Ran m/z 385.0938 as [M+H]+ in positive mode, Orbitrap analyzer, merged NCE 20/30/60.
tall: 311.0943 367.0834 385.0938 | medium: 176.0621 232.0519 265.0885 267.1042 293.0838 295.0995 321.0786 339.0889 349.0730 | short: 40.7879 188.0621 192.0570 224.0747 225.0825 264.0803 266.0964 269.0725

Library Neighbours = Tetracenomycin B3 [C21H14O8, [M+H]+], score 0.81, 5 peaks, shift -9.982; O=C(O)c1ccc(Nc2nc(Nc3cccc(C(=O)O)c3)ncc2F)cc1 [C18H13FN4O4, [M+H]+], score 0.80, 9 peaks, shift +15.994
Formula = C18H13FN4O5
Fragments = 367.0834 C18H12FN4O4+; 339.0889 C17H12FN4O3+; 311.0943 C16H12FN4O2+
Groups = carboxylic acid, phenol, aniline nitrogen, benzene ring, pyrimidine, aryl fluoride
Smiles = c1cc(Nc2nc(Nc3ccc(O)c(C(=O)O)c3)ncc2F)ccc1C(=O)O
Name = 5-((4-(4-Carboxyanilino)-5-fluoropyrimidin-2-yl)amino)-2-hydroxybenzoic acid
